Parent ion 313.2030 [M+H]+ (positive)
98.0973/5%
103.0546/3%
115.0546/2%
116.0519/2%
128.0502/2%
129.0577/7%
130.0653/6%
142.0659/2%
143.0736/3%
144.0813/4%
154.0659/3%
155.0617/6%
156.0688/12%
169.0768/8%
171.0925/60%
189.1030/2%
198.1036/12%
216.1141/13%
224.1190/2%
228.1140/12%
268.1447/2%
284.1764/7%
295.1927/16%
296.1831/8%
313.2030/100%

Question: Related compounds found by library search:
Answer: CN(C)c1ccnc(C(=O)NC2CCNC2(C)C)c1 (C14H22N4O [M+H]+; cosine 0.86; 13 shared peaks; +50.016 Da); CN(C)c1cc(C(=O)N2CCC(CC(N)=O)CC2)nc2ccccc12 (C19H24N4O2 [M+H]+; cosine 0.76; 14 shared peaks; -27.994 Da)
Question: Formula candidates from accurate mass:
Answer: C18H24N4O (+2.3 ppm), C13H24F4N4 (+6.5 ppm), C17H28O5 (+6.6 ppm); 20 CHNOPSFCl formulas within 10 ppm
Question: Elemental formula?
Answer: C18H24N4O
Question: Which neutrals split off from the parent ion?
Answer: H2O (water) to 295.1927
Question: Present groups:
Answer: amide; secondary amine; benzene ring; pyridine; pyrrolidine
Question: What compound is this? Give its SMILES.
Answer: CN(C)c1cc(C(=O)NC2CCNC2(C)C)nc2ccccc12
Question: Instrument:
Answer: Bruker timsTOF Pro 2
Question: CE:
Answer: stepped 20/40/60 eV
Question: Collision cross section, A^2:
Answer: 183.4
